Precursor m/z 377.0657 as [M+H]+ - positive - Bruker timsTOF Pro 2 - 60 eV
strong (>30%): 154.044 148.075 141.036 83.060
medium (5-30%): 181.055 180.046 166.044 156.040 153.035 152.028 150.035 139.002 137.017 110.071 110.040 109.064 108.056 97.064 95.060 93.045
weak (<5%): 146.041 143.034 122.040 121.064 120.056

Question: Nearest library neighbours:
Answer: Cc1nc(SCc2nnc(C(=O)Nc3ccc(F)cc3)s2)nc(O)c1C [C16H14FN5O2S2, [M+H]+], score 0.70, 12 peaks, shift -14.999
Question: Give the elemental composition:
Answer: C15H13FN6OS2
Question: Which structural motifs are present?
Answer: amide, thioether, benzene ring, pyrimidine, aryl fluoride
Question: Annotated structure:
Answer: Cc1cc(N)nc(SCc2nnc(C(=O)Nc3ccc(F)cc3)s2)n1
